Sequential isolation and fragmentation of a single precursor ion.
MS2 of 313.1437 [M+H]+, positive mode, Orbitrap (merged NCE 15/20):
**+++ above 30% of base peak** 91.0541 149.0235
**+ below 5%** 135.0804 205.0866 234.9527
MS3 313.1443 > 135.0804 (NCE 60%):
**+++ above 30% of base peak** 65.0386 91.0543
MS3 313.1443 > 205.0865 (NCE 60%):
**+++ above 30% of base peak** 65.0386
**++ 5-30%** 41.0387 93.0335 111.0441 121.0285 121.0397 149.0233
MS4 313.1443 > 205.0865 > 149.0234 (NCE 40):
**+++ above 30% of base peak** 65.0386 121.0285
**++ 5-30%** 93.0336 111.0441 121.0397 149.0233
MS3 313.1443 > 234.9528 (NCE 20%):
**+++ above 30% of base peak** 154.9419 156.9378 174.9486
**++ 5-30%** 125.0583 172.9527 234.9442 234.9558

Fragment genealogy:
C19H21O4+ -(C10H10O3)-> C9H11O+
C19H21O4+ -(C7H8O)-> C12H13O3+ -(C4H8)-> C8H5O3+
Question: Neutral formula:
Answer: C19H20O4
Question: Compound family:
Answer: Benzenoids > Benzene and substituted derivatives > Benzoic acids and derivatives
Question: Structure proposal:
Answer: CCCCOC(=O)c1ccccc1C(=O)OCc1ccccc1
Question: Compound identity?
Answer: Benzyl butyl phthalate
